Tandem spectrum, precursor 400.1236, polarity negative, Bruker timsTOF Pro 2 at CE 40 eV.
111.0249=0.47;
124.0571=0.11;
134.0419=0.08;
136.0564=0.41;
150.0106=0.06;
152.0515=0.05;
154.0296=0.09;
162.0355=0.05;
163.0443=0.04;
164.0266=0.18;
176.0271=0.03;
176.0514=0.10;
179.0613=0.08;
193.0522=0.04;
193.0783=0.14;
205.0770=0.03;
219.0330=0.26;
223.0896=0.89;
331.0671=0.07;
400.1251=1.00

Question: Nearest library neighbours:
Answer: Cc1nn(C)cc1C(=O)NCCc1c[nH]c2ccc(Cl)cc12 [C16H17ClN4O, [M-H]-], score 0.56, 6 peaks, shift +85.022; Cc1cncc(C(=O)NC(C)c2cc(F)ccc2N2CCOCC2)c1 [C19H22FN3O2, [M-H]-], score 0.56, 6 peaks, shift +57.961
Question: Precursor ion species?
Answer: [M-H]-
Question: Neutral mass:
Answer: 401.1306
Question: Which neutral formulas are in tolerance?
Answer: C21H21ClFN3O2 (+0.6 ppm), C13H25ClFN5O4S (+2.2 ppm), C19H20FN5O2S (-3.2 ppm), C19H17F6N3 (-4.5 ppm); 141 CHNOPSFCl formulas within 10 ppm
Question: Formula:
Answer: C21H21ClFN3O2
Question: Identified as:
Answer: N-[2-(6-chloro-1H-indol-3-yl)ethyl]-5-fluoro-2-(morpholin-4-yl)benzamide
Question: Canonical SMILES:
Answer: O=C(NCCc1c[nH]c2cc(Cl)ccc12)c1cc(F)ccc1N1CCOCC1
